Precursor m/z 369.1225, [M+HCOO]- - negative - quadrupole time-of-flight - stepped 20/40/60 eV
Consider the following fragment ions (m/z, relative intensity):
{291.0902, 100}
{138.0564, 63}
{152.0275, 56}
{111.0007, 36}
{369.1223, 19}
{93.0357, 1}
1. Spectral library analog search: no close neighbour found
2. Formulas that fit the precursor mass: C16H21ClN2O3 (+0.7 ppm), C14H17FN4O4 (+2.8 ppm), C10H21F4N2O3P (+5.3 ppm), C12H17ClN8O (+9.0 ppm); 48 CHNOPSFCl formulas within 10 ppm
3. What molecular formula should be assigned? C16H21ClN2O3
4. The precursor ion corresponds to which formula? C17H22ClN2O5-
5. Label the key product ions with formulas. 291.0902 C15H16ClN2O2-, 152.0275 C8H7ClN-, 138.0564 C7H8NO2-, 111.0007 C6H4Cl-
6. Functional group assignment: alcohol, methoxy, urea, benzene ring, aryl chloride
7. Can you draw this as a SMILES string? COCC(NC(=O)NC1C=CC(CO)C1)c1ccc(Cl)cc1
